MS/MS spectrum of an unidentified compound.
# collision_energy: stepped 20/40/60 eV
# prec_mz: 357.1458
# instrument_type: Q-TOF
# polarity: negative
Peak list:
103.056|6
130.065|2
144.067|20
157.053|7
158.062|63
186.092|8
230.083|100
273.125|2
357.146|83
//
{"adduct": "[M-H]-", "formula": "C19H22N2O5", "smiles": "O=C(O)CC1CN(C(=O)CCCc2ncc(-c3ccccc3)o2)CCO1"}
